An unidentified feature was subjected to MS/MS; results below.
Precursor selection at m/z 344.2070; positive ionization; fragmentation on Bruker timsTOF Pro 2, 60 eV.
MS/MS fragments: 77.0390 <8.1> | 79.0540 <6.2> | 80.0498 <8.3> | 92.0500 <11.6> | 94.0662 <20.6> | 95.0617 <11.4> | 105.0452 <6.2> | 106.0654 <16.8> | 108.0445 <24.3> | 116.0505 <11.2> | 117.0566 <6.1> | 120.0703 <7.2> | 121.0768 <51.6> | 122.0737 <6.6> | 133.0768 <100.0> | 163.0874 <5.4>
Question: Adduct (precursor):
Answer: [M+H]+
Question: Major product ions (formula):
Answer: 133.0768 C8H9N2+, 121.0768 C7H9N2+, 108.0445 C6H6NO+
Question: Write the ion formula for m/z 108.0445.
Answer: C6H6NO+
Question: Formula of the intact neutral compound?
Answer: C18H25N5O2
Question: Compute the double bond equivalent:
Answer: 9
Question: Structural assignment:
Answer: CCN1C(=O)CCC(CNC(=O)c2[nH]ccc2C)C1c1cnn(C)c1
